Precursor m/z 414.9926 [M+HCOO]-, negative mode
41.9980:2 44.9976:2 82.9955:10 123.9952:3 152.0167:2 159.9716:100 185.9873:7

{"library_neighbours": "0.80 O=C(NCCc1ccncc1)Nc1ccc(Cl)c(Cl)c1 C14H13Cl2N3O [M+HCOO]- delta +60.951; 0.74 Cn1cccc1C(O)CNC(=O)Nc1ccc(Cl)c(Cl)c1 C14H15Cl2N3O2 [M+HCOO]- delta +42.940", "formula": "C15H12Cl2N2O3S", "fragments": "82.9955 C4H3S-", "diagnostic_ions": "41.9980 = cyanate", "groups": "amide; carbamate; benzene ring; thiophene; aryl chloride", "smiles": "O=C(NCC1CN(c2ccc(Cl)c(Cl)c2)C(=O)O1)c1cccs1", "instrument": "Orbitrap ID-X", "collision_energy": "NCE 60%"}
